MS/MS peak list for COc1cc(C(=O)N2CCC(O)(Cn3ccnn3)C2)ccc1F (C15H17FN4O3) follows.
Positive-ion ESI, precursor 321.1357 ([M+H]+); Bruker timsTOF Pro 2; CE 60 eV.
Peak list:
95.029 (100) "C6H4F+" / 125.040 (64) "C7H6FO+" / 110.017 (62) / 77.039 (42) "C6H5+" / 153.037 (38) / 97.045 (17) "C6H6F+" / 75.023 (16) "C6H3+" / 74.016 (6) / 82.022 (5) "C5H3F+" / 123.036 (4) / 81.013 (2) "C5H2F+" / 92.026 (2)
